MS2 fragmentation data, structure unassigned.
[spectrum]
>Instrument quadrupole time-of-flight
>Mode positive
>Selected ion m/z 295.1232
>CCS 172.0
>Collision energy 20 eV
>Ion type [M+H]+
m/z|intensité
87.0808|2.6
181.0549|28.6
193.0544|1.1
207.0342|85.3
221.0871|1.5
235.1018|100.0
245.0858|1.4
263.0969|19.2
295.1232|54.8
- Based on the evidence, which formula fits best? C13H18N4O2S
- Groups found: amide; methoxy; pyrazole; thiazole
- Identify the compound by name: 2-methoxy-N-[4-(1-methyl-1H-pyrazol-4-yl)-1,3-thiazol-2-yl]pentanamide
- Top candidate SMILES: CCCC(OC)C(=O)Nc1nc(-c2cnn(C)c2)cs1
